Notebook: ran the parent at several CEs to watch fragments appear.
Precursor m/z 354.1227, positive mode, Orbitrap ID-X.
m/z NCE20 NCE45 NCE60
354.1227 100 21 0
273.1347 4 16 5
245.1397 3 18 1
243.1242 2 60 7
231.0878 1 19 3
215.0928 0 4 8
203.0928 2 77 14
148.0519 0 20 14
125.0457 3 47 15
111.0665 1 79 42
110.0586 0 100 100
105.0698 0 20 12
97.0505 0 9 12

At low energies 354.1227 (C14H20N5O4S+) dominates the spectrum; 110.0586 (C4H6N4+) does so at high energies.
Which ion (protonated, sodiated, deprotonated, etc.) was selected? [M+H]+. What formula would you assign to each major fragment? 273.1347 C14H17N4O2+; 245.1397 C13H17N4O+; 243.1242 C13H15N4O+; 231.0878 C11H11N4O2+; 203.0928 C10H11N4O+; 125.0457 C4H5N4O+; 111.0665 C4H7N4+; 110.0586 C4H6N4+. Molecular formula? C14H19N5O4S. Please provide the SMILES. COc1cc(C(C)C)c(Oc2cnc(N)nc2N)cc1S(N)(=O)=O. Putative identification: Gefapixant.
